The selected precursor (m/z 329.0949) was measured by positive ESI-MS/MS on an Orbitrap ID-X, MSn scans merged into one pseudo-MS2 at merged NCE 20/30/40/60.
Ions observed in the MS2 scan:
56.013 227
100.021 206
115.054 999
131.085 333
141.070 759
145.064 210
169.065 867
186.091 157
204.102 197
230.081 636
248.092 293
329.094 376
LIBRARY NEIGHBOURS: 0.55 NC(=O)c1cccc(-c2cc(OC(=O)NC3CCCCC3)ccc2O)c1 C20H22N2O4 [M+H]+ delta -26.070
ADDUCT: [M+H]+
FORMULA: C17H16N2O3S
FRAGMENTS: 230.081 C13H12NO3+, 169.065 C12H9O+, 141.070 C11H9+, 131.085 C10H11+, 115.054 C9H7+
SMILES: O=C1OC2(CCN(C(=O)Nc3cccs3)CC2)c2ccccc21
